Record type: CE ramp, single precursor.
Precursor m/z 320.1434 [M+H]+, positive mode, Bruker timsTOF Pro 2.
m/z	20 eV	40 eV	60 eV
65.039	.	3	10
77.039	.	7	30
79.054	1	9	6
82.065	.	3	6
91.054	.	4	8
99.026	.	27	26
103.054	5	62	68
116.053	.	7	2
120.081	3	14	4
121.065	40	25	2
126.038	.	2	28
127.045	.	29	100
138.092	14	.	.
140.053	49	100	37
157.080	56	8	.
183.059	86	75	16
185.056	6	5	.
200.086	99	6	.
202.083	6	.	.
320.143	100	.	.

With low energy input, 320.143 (C16H22N3O2S+) is the prominent product ion; with high energy input, 127.045 (C6H9NS+) is.
- Major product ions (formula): 200.086 C8H14N3OS+, 183.059 C8H11N2OS+, 157.080 C7H13N2S+, 140.053 C7H10NS+, 138.092 C8H12NO+, 127.045 C6H9NS+, 126.038 C6H8NS+, 121.065 C8H9O+
- Composition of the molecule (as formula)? C16H21N3O2S
- Identify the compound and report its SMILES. Cc1nc(C)c(CCNC(=O)NC(CO)c2ccccc2)s1
